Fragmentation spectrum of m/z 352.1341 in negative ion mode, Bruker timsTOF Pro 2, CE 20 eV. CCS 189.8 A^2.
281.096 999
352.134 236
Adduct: [M-H]-
Formula: C16H23N3O4S
Smiles: CCNC(=O)N1CCC(NS(=O)(=O)c2ccc3c(c2)CCCO3)C1
